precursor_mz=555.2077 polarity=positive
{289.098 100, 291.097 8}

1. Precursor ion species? [2M+Na]+
2. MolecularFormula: C13H18N2O2S
3. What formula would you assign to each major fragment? 289.098 C13H18N2NaO2S+
4. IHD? 6
5. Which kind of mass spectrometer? Bruker timsTOF Pro 2
6. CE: stepped 20/40/60 eV
7. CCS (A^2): 229.4
